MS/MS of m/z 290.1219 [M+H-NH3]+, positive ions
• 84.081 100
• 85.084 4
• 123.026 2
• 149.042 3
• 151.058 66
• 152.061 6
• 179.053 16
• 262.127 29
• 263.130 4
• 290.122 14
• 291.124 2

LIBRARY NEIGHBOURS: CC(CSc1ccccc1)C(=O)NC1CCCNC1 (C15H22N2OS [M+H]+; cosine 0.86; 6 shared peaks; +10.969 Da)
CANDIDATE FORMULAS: C11H17F3N6O (-1.4 ppm), C16H22N2O2S (+3.2 ppm), C14H24FO4P (+5.1 ppm), C9H19FN8OS (+8.2 ppm); 33 CHNOPSFCl formulas within 10 ppm
FORMULA: C16H22N2O2S
PRECURSOR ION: C16H20NO2S+
NEUTRAL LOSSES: CO (carbon monoxide) to 262.127
SMILES: c1(SCC(C)C(=O)N2CCCCC2C(N)=O)ccccc1
NAME: 1-[2-methyl-3-(phenylsulfanyl)propanoyl]piperidine-2-carboxamide
INSTRUMENT: Bruker timsTOF Pro 2
COLLISION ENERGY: 20 eV
